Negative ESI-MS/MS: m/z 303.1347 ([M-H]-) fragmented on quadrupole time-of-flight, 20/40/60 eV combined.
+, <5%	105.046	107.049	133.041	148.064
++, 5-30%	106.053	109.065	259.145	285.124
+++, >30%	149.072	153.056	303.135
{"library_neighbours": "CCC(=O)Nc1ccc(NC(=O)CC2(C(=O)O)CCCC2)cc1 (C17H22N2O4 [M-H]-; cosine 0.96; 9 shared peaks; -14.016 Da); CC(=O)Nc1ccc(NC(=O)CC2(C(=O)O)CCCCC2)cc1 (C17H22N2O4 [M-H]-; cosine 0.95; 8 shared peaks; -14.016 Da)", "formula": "C16H20N2O4", "precursor_ion": "C16H19N2O4-", "smiles": "CC(=O)Nc1ccc(NC(=O)CC2(C(=O)O)CCCC2)cc1"}
